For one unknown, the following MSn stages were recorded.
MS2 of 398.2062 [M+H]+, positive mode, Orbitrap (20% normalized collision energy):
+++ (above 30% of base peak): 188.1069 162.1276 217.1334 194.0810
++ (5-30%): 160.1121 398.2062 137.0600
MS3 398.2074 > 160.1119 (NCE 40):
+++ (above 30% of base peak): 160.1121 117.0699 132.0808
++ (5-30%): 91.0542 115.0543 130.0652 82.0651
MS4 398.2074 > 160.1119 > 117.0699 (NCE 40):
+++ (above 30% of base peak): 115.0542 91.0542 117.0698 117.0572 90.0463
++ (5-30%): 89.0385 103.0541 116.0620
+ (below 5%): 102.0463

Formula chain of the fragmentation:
C22H28N3O4+ -(C11H14N2O4)-> C11H14N+ -(C2H5N)-> C9H9+
What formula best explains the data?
C22H27N3O4
Please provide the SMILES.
COc1cc(CNC(=O)N2CCCC2Cc2ccccc2)ccc1OCC(N)=O
Name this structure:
2-benzyl-N-{[4-(carbamoylmethoxy)-3-methoxyphenyl]methyl}pyrrolidine-1-carboxamide
